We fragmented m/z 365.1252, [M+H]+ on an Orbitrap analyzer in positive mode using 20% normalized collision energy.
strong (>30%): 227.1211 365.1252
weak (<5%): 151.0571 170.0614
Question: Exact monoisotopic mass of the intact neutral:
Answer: 364.1181
Question: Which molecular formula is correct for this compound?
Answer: C14H19F3N4O2S
Question: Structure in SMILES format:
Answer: n1nc(CN2CCCC(C(=O)N3CCSCC3)C2)oc1C(F)(F)F
